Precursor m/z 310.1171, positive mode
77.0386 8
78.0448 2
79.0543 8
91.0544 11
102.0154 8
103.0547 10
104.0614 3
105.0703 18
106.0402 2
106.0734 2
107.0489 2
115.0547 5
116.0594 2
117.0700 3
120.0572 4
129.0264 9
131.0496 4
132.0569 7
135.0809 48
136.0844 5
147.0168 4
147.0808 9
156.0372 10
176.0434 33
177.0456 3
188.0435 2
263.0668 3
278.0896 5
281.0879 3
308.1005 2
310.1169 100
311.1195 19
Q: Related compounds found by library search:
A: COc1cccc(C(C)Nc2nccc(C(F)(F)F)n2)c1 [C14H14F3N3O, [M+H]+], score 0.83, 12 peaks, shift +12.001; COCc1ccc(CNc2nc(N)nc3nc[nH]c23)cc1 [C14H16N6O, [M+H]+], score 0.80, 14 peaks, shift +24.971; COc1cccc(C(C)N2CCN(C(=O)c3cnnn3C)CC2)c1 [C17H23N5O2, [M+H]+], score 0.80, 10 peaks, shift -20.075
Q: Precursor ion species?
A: [M+H]+
Q: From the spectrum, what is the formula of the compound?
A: C15H14F3N3O
Q: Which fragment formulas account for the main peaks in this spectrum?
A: 176.0434 C6H5F3N3+; 135.0809 C9H11O+; 105.0703 C8H9+
Q: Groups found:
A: methoxy; benzene ring; pyrimidine; trifluoromethyl
Q: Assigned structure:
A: COc1ccc2c(c1)CN(c1nccc(C(F)(F)F)n1)CC2
Q: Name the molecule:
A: 7-methoxy-2-[4-(trifluoromethyl)pyrimidin-2-yl]-1,2,3,4-tetrahydroisoquinoline
Q: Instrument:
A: Bruker timsTOF Pro 2
Q: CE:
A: 20/40/60 eV combined
Q: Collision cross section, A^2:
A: 169.6
